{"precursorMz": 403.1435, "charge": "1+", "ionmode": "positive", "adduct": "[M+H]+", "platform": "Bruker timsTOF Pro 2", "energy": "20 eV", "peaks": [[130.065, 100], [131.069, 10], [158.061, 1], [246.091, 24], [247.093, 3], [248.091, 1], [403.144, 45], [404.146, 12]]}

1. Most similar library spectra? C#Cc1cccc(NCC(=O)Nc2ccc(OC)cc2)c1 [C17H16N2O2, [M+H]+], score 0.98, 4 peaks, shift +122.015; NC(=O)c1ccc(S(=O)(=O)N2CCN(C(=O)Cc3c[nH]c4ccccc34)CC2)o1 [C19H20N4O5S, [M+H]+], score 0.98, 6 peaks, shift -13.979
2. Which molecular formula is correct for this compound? C19H22N4O4S
3. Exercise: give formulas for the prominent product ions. 246.091 C9H16N3O3S+; 130.065 C9H8N+
4. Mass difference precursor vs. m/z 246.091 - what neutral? C10H7NO
5. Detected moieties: amide; sulfonamide; benzene ring; indole; piperazine
6. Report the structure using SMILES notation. Cc1noc(C)c1S(=O)(=O)N1CCN(C(=O)Cc2c[nH]c3ccccc23)CC1
